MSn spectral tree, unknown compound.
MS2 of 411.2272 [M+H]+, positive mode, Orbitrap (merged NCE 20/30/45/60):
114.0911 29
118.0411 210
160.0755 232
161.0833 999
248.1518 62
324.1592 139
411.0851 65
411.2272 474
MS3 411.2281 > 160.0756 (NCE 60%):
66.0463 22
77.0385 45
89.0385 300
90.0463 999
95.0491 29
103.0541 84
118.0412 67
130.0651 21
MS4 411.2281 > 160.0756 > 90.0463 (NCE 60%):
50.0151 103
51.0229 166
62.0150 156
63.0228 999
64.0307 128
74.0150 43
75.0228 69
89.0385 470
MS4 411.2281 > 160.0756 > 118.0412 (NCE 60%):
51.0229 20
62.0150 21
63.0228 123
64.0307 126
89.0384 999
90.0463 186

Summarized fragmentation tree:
C24H31N2O4+ -(C14H21NO3)-> C10H10NO+ -(C3H4NO)-> C7H6+
C24H31N2O4+ -(C14H21NO3)-> C10H10NO+ -(C2H4N)-> C8H6O+
- What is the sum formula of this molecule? C24H30N2O4
- What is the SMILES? CC1(C)Cc2cccc(OCc3ccc(C(=O)NCCN4CCOCC4)cc3)c2O1
